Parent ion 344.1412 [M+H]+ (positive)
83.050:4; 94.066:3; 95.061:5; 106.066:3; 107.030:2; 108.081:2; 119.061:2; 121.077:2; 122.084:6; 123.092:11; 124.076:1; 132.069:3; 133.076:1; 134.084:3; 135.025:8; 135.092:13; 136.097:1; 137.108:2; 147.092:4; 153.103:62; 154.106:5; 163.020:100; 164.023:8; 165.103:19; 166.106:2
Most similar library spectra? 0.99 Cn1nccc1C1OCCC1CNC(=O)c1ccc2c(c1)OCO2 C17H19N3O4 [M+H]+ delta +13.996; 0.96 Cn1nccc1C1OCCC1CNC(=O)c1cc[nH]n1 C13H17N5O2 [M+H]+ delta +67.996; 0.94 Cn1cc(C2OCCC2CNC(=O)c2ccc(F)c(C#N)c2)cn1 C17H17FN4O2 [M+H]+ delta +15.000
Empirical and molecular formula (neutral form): C18H18FN3O3
Which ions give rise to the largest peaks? 163.020 C9H4FO2+; 147.092 C9H11N2+; 135.025 C8H4FO+; 134.084 C8H10N2+; 122.084 C7H10N2+; 83.050 C5H7O+
Best-matching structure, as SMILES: O=C(NCC1CCOC1c1ccnn1C)c1ccc(F)c2occc12
Instrument: Bruker timsTOF Pro 2
Which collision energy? 40 eV
Collision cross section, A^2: 177.6
